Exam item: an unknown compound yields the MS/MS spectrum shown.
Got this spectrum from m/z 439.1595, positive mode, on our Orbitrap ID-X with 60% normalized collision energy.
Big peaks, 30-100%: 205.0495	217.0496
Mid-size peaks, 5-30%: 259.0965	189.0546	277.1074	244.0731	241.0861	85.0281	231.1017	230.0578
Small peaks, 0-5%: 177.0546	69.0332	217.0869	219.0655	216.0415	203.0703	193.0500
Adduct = [M+H]+
Fragments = 259.0965 C15H15O4+; 217.0496 C12H9O4+; 205.0495 C11H9O4+
Formula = C21H26O10
Rdbe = 9
Class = Organoheterocyclic compounds > Benzopyrans > 1-benzopyrans
Np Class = Polyketides / Chromanes / Chromones
Groups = phenol; alcohol; glycoside; benzene ring
Smiles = Cc1cc(=O)c2c(O)c3c(cc2o1)OC(C(C)(C)OC1OC(CO)C(O)C(O)C1O)C3
Name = Monnieriside g
